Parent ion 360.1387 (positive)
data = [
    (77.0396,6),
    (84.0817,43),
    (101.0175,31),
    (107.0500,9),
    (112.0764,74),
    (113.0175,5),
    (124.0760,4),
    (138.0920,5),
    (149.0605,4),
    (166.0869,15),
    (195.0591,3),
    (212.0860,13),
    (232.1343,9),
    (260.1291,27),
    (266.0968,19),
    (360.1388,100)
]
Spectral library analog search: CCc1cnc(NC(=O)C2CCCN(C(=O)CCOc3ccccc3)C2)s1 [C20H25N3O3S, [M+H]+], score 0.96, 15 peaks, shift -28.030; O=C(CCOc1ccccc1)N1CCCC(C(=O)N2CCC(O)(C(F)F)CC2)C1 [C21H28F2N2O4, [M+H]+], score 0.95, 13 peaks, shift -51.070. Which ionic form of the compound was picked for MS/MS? [M+H]+. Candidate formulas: C18H21N3O3S (+3.0 ppm), C14H25Cl2F2N3O (-7.9 ppm), C10H20ClF2N7O3 (+8.4 ppm), C17H20F3NO4 (-8.4 ppm); 78 CHNOPSFCl formulas within 10 ppm. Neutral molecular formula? C18H21N3O3S. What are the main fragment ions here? 266.0968 C12H16N3O2S+; 260.1291 C15H18NO3+; 212.0860 C9H14N3OS+; 166.0869 C9H12NO2+; 112.0764 C6H10NO+; 107.0500 C7H7O+; 101.0175 C3H5N2S+; 84.0817 C5H10N+. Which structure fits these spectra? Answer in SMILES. O=C(Nc1nccs1)C1CCCN(C(=O)CCOc2ccccc2)C1. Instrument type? Bruker timsTOF Pro 2. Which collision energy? stepped 20/40/60 eV. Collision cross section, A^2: 172.5.
